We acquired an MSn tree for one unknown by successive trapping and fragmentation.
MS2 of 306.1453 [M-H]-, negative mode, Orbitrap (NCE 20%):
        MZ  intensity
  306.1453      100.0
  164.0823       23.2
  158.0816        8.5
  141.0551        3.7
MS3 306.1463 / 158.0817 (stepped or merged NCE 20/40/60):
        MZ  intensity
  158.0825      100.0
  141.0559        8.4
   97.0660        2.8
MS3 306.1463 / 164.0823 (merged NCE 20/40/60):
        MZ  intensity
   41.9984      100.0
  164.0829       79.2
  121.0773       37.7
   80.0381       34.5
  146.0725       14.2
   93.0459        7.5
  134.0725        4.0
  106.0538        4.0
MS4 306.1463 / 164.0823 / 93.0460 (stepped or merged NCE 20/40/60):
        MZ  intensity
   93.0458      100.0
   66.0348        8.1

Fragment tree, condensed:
C15H20N3O4-, minus C8H8N2O gives C7H12NO3-
C15H20N3O4-, minus C7H10O3 gives C8H10N3O-, minus C3H5NO gives C5H5N2-
{"formula": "C15H21N3O4", "smiles": "O=C(O)CC1(NC(=O)C2CCc3cncn3C2)CCCOC1"}
